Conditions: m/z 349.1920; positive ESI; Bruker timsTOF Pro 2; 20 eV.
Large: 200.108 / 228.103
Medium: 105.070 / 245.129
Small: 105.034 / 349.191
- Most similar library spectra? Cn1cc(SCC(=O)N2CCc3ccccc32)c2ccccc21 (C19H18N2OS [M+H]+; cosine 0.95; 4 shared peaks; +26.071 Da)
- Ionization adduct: [M+H]+
- Formula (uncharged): C22H24N2O2
- Formula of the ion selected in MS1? C22H25N2O2+
- Key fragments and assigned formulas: 228.103 C14H14NO2+, 200.108 C13H14NO+, 105.070 C8H9+
- Key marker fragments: 105.034 = benzoyl
- Canonical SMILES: CC(NC(=O)C1C2CCC(C2)N1C(=O)c1ccccc1)c1ccccc1
